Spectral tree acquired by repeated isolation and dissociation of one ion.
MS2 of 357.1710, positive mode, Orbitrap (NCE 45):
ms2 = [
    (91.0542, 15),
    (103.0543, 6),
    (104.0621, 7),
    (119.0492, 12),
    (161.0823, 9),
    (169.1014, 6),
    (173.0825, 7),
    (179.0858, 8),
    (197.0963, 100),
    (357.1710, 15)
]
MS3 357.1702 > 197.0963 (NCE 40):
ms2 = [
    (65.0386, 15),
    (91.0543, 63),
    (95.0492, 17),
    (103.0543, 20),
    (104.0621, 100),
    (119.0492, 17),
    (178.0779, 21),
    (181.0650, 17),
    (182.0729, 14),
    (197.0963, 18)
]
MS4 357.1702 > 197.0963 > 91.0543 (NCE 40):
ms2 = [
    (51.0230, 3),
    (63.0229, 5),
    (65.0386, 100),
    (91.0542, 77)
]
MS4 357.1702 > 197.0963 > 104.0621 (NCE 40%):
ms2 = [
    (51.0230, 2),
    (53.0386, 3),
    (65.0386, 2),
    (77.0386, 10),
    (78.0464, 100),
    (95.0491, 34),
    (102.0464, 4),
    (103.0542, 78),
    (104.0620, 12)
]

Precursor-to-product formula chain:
C22H21N4O+ -(C8H8N4)-> C14H13O+ -(C7H6O)-> C7H7+
C22H21N4O+ -(C8H8N4)-> C14H13O+ -(C6H5O)-> C8H8+
- Which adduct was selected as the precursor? [M+H]+
- Neutral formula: C22H20N4O
- Which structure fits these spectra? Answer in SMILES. c1ccc(Oc2ccc(CCNc3ncnc4ccc(N)cc34)cc2)cc1
